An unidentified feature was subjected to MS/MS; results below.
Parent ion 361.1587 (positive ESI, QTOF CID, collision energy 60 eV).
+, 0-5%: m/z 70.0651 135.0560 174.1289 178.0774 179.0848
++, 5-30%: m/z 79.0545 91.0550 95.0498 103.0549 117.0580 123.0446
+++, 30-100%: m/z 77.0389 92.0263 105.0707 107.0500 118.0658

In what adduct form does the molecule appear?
[M+H]+
Molecule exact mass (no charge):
360.1508
Interpret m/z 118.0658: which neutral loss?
C11H17NO3S
Which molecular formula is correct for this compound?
C19H24N2O3S
Double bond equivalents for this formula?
9
Q: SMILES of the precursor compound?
COc1ccc(S(=O)(=O)NCc2ccccc2CN2CCCC2)cc1
